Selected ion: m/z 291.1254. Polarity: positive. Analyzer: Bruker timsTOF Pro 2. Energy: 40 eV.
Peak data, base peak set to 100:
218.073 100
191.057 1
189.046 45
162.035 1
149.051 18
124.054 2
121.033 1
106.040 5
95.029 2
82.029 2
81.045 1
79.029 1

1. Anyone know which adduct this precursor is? [M+H]+
2. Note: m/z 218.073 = C11H9FN3O+
3. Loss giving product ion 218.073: C3H7NO
4. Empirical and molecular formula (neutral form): C14H15FN4O2
5. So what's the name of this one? N-ethyl-2-{[4-(4-fluorophenoxy)pyrimidin-2-yl]amino}acetamide
6. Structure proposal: CCNC(=O)CNc1nccc(Oc2ccc(F)cc2)n1
